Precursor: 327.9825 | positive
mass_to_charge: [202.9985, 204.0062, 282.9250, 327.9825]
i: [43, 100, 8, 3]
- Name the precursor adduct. [M+H]+
- Which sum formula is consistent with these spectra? C13H14BrNS2
- Can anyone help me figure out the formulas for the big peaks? 282.9250 C11H8BrS2+, 204.0062 C11H8S2+, 202.9985 C11H7S2+
- Losses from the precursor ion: C2H7N (dimethylamine or ethylamine) to 282.9250
- Annotated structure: CN(C)Cc1ccccc1Sc1ccc(Br)s1
- Which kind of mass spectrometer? Orbitrap ID-X
- Energy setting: 30% (normalized)
